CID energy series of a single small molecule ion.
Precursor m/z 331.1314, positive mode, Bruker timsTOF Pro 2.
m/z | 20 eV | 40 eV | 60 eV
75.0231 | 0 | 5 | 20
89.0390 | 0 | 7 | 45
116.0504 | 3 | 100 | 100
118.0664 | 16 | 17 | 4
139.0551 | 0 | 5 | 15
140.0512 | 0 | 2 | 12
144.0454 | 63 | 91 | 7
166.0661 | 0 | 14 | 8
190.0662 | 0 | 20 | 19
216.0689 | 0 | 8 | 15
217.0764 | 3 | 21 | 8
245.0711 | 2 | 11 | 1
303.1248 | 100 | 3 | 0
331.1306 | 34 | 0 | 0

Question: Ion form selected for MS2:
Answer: [M+H]+
Question: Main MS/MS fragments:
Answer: 245.0711 C16H9N2O+, 166.0661 C12H8N+, 89.0390 C7H5+, 75.0231 C6H3+
Question: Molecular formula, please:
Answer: C18H14N6O
Question: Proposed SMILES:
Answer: O=C(Nc1cccc(-n2cccn2)c1)c1cccc(-n2ccnn2)c1
Question: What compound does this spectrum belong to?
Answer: N-[3-(1H-pyrazol-1-yl)phenyl]-3-(1H-1,2,3-triazol-1-yl)benzamide
